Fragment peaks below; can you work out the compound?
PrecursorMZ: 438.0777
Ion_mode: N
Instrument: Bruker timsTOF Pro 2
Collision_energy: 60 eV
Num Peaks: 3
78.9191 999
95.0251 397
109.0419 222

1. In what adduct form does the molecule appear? [M+HCOO]-
2. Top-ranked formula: C16H20BrN5O2
3. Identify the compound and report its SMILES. NCCn1cc(C(=O)NC2(c3ccc(Br)cc3)CCOCC2)nn1
